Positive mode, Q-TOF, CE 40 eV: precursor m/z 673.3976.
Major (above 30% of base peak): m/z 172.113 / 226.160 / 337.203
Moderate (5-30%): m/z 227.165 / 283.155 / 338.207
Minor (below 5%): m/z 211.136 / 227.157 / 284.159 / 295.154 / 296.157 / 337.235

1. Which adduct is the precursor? [2M+H]+
2. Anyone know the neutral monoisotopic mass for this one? 336.1950
3. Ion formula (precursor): C40H49N8O2+
4. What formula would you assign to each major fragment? 337.203 C20H25N4O+, 283.155 C16H19N4O+, 172.113 C12H14N+
5. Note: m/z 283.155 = C16H19N4O+
6. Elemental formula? C20H24N4O
7. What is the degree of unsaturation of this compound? 11
8. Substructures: amide; benzene ring; indole; pyrazole
9. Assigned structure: Cc1ccc2c(CCNC(=O)c3ccnn3C3CCC3)cn(C)c2c1
